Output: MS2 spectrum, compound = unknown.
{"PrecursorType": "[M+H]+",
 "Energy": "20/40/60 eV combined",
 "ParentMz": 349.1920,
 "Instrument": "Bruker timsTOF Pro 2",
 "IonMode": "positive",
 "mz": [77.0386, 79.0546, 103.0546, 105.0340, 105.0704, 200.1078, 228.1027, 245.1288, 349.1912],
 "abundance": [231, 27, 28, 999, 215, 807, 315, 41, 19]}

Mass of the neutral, [M+H]+ basis: 349.1920 - 1.0073 = 348.1847 Da
Q: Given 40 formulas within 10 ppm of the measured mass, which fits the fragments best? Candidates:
C19H25FN2O3 -0.6 ppm, 98%
C22H24N2O2 +2.7 ppm, 98%
C12H22F2N8O2 +3.9 ppm, 100%
C19H28N2O2S -7.0 ppm, 98%
C15H21FN8O +7.1 ppm, 87%
Equal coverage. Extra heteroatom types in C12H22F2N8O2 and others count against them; C22H24N2O2 stands (+2.7 ppm, RDBE 12).
Explained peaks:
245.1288 C14H17N2O2+, loss of C8H8
228.1027 C14H14NO2+, loss of C8H11N
200.1078 C13H14NO+, loss of C9H11NO
105.0704 C8H9+, loss of C14H16N2O2
105.0340 C7H5O+, loss of C15H20N2O; benzoyl
77.0386 C6H5+, loss of C16H20N2O2; phenyl
Hence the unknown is C(C)(NC(=O)C1C2CCC(C2)N1C(=O)c1ccccc1)c1ccccc1, corresponding to C22H24N2O2.
